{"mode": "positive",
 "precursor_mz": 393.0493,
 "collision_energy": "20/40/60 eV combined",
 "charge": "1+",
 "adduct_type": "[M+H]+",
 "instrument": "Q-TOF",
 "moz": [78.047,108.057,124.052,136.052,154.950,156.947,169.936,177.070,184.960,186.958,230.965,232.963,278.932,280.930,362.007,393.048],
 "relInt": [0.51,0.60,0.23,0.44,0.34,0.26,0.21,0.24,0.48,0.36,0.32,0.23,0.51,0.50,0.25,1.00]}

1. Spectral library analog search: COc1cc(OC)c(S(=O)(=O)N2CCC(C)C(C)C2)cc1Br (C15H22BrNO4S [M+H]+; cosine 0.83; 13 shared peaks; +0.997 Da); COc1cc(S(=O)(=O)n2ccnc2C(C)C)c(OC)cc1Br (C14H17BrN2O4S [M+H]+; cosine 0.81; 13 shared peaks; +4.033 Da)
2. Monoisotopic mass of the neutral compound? 392.0405
3. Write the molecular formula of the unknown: C14H21BrN2O4S
4. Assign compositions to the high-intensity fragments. 278.932 C8H8BrO4S+; 184.960 C7H6BrO+; 108.057 C7H8O+
5. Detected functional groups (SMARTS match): methoxy, secondary amine, sulfonamide, benzene ring, piperidine, aryl bromide
6. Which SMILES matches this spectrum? CNC1CCN(S(=O)(=O)c2cc(Br)c(OC)cc2OC)CC1
